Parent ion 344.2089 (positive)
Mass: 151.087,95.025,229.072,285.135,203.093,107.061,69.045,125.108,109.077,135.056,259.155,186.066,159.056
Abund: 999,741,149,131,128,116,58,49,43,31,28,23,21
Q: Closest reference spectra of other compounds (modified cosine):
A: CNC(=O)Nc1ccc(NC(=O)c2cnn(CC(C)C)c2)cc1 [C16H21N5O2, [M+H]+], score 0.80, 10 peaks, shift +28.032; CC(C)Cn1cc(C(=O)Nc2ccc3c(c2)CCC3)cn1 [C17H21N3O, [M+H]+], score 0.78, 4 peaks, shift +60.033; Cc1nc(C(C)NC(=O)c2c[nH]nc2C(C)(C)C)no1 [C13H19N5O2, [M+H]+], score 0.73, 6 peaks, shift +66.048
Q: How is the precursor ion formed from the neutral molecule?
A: [M+H]+
Q: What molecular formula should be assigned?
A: C18H25N5O2
Q: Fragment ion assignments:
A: 285.135 C15H17N4O2+; 229.072 C11H9N4O2+; 203.093 C10H11N4O+; 151.087 C8H11N2O+; 95.025 C4H3N2O+
Q: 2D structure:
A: CC(C)Cn1cc(C(=O)Nc2ccc(NC(=O)NC(C)C)cc2)cn1
Q: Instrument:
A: Bruker timsTOF Pro 2
Q: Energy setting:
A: 40 eV
Q: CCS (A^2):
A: 198.9
